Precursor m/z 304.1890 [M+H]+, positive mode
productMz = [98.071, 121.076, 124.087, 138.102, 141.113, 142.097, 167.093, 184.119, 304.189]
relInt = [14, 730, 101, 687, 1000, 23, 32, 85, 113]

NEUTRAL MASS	303.1808
FORMULA	C14H21N7O
FRAGMENTS	141.113 C6H13N4+, 138.102 C7H12N3+, 121.076 C7H9N2+
GROUPS	urea; pyrazole
SMILES	CCc1nc(C(C)NC(=O)NC2CCCc3cn[nH]c32)n[nH]1
INSTRUMENT	Orbitrap ID-X
COLLISION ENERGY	15% (normalized)
